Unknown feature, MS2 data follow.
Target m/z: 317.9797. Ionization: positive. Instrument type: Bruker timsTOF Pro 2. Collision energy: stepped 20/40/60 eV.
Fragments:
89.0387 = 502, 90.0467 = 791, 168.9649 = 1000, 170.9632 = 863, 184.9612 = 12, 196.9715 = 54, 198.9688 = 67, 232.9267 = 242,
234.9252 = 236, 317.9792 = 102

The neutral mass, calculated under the [M+H-H2O]+ assumption, is 317.9797 + 17.0033 = 334.9830 Da.
The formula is C11H14BrNO4S (+0.9 ppm, RDBE 5).
Fragment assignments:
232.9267 C7H6BrO2S+, loss of C4H7NO
168.9649 C7H6Br+, loss of C4H7NO3S
90.0467 C7H6+, loss of C4H7BrNO3S
89.0387 C7H5+, loss of C4H8BrNO3S
For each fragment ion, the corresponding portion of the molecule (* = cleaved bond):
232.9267 *S(=O)(=O)c1cc(Br)ccc1C
168.9649 *c1cc(Br)ccc1C
90.0467 *c1ccc(C)c(*)c1
89.0387 *c1ccc(C)c(*)c1
We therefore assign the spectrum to Cc1ccc(Br)cc1S(=O)(=O)NCCCC(=O)O, a compound of formula C11H14BrNO4S.
Isomers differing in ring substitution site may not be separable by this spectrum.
